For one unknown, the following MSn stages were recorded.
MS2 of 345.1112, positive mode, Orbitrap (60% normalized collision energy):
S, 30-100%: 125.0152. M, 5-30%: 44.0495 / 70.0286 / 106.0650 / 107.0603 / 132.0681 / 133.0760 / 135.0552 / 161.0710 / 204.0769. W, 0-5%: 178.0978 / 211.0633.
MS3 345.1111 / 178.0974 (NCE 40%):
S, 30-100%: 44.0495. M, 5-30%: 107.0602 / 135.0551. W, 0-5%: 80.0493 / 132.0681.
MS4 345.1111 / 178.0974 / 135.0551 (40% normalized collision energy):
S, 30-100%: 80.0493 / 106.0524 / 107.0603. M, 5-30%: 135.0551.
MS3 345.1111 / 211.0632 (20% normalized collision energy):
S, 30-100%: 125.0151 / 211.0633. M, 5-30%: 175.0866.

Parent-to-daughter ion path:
C17H18ClN4O2+, minus C8H6ClNO gives C9H12N3O+, minus C2H5N gives C7H7N2O+
C17H18ClN4O2+, minus C7H6N2O gives C10H12ClN2O+
{"adduct": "[M+H]+", "formula": "C17H17ClN4O2", "smiles": "n1(CCNC(=O)NCc2ccc(Cl)cc2)cc(-c2ccoc2)cn1"}
